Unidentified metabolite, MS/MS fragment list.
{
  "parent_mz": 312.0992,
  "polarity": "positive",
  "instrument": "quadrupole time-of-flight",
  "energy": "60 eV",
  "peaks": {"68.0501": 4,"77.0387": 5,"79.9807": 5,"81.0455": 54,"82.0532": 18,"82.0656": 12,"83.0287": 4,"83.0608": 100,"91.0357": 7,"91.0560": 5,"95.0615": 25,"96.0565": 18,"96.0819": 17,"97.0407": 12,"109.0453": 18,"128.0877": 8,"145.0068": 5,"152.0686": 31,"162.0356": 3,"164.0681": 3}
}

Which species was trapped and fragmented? [M+H]+
Write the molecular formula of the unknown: C11H16F3N3O2S
Give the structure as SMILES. Cn1nccc1S(=O)(=O)N1CCC(C(F)(F)F)C1(C)C
Proposed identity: 5-{[2,2-dimethyl-3-(trifluoromethyl)pyrrolidin-1-yl]sulfonyl}-1-methyl-1H-pyrazole
